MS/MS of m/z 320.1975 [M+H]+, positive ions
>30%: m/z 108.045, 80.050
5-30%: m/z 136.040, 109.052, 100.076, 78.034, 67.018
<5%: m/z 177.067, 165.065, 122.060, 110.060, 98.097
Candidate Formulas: C17H25N3O3 (+2.0 ppm), C12H25F4N3O2 (+6.1 ppm), C10H22FN9O2 (+6.8 ppm), C17H28ClF2N (+7.5 ppm), C14H29N3O3S (-8.6 ppm); 16 CHNOPSFCl formulas within 10 ppm
Formula: C17H25N3O3
Diagnostic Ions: 100.076 = methylene-morpholinium
Smiles: Cn1ccc(C(=O)N2CCC(CN3CCOCC3)CC2)cc1=O
Instrument: Bruker timsTOF Pro 2
Collision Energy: 60 eV
Ccs: 176.2
